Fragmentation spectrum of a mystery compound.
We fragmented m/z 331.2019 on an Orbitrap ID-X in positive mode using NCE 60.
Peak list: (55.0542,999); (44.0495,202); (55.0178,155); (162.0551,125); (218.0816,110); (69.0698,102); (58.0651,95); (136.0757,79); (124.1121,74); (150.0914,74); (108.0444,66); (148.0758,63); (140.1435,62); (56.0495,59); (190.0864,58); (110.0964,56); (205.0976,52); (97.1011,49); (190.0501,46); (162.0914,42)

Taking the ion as [M+H]+, the neutral mass is 331.2019 - 1.0073 = 330.1946 Da.
Mass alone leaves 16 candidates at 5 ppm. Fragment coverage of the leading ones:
C19H26N2O3 +0.9 ppm, 100%
C12H26N8OS -1.2 ppm, 91%
C14H27ClN6O +3.4 ppm, 85%
The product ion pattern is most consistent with C19H26N2O3 (mass error +0.9 ppm, RDBE 8).
Fragment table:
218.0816 C12H12NO3+, loss of C7H15N
162.0551 C9H8NO2+, loss of C10H19NO
69.0698 C5H9+, loss of C14H18N2O3
58.0651 C3H8N+, loss of C16H19NO3
55.0542 C4H7+, loss of C15H20N2O3
55.0178 C3H3O+, loss of C16H24N2O2
44.0495 C2H6N+, loss of C17H21NO3
Putative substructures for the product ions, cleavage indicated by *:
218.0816 *C1CC(=O)N(c2ccc(OCC)cc2)C1=O
69.0698 *CCC(*)CC
The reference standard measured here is 1-(4-ethoxyphenyl)-3-(2-ethyl-1-piperidinyl)-2,5-pyrrolidinedione, C19H26N2O3, CCOc1ccc(N2C(=O)CC(N3CCCCC3CC)C2=O)cc1.
